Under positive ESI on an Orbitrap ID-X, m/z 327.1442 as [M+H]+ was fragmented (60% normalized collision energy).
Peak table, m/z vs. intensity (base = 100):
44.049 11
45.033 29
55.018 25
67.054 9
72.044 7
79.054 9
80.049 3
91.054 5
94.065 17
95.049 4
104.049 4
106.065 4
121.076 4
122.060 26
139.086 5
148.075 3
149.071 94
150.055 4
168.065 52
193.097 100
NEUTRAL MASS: 326.1379
CANDIDATE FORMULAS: C17H18N4O3 (-3.0 ppm), C10H23FN6OS2 (+3.2 ppm), C10H23N4O6P (+4.3 ppm); 23 CHNOPSFCl formulas within 5 ppm
FORMULA: C17H18N4O3
FRAGMENTS: 193.097 C10H13N2O2+; 149.071 C8H9N2O+; 139.086 C7H11N2O+; 122.060 C7H8NO+; 94.065 C6H8N+; 72.044 C3H6NO+; 55.018 C3H3O+; 44.049 C2H6N+
RDBE: 11
GROUPS: amide, furan, pyrazole
SMILES: O=C(NCCn1cc(-c2ccoc2)cn1)c1noc2c1CCCC2
